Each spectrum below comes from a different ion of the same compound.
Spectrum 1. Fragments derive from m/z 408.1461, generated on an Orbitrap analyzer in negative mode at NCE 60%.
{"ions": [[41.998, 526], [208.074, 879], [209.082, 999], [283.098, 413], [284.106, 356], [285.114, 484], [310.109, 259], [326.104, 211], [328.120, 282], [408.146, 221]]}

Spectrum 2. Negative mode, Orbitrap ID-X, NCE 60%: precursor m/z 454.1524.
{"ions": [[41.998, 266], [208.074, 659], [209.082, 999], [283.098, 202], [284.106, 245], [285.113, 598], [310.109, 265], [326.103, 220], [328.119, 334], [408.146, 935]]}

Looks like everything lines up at 409.1534 from 408.1461 as [M-H]-; 409.1542 from 454.1524 as [M+HCOO]- neutral.
{"formula": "C24H19N5O2", "fragments": "from the [M+HCOO]- precursor, 408.146 C24H18N5O2-; 328.119 C19H14N5O-; 326.103 C19H12N5O-; 41.998 CNO-", "name": "N-[(FURAN-2-YL)METHYL]-3-({2-PHENYLIMIDAZO[1,2-A]PYRAZIN-3-YL}AMINO)BENZAMIDE", "smiles": "N(c1cccc(C(=O)NCc2ccco2)c1)c1c(-c2ccccc2)nc2cnccn12"}
